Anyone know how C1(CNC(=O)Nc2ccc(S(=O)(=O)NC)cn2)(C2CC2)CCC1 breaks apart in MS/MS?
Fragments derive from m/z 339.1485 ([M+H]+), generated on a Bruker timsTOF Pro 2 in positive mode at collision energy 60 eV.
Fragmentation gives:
214.0288  0.07, 188.0496  0.18, 120.0323  0.26, 111.0560  0.14,
94.0530  1.00, 93.9963  0.07, 93.0454  0.13, 78.0348  0.17
CCS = 187.8
